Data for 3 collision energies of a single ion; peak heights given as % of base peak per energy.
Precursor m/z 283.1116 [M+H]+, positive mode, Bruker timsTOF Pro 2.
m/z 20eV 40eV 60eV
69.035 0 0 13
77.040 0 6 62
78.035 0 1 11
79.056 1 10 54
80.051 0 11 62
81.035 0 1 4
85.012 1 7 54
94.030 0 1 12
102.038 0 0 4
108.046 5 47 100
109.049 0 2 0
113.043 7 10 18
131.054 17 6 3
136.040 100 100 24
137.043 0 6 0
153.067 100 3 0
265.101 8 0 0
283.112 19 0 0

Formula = C13H18N2O3S
Smiles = O=C(NC1(CO)CCSCC1)c1ncoc1C1CC1
